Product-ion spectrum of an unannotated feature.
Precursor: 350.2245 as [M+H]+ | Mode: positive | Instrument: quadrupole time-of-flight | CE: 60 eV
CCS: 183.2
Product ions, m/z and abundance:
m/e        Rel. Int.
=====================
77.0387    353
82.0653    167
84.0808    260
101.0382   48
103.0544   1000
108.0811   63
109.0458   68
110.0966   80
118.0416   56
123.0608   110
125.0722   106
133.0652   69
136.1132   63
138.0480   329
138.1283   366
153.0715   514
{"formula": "C19H28FN3O2", "name": "3-[1-(2-fluoro-6-methoxyphenyl)ethyl]-1-[1-(2-methylprop-2-en-1-yl)piperidin-4-yl]urea", "smiles": "COc1cccc(F)c1C(C)NC(=O)NC1CCN(CC(=C)C)CC1"}
